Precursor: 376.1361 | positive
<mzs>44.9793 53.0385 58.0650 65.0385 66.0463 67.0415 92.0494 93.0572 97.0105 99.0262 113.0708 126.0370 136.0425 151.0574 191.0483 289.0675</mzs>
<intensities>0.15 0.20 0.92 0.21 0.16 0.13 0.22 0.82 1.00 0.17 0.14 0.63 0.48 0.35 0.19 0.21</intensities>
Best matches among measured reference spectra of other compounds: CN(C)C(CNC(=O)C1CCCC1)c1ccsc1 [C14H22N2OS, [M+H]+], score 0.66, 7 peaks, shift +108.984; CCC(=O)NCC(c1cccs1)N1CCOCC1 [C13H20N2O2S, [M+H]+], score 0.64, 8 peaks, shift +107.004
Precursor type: [M+H]+
Formula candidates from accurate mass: C15H25N3O4S2 (+0.5 ppm), C11H21F3N5O4P (+1.3 ppm), C12H18FN7O6 (-3.8 ppm), C15H20ClF2N5O2 (+3.9 ppm); 46 CHNOPSFCl formulas within 5 ppm
Best-fit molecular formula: C15H25N3O4S2
Q: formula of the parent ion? C15H26N3O4S2+
Anyone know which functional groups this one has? amide, tertiary amine, sulfonamide, morpholine, thiophene
Structure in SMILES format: CC(C)(NS(C)(=O)=O)C(=O)NCC(c1cccs1)N1CCOCC1
MS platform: Orbitrap ID-X, MSn scans merged into one pseudo-MS2
CE: NCE 20/30/40/60 merged
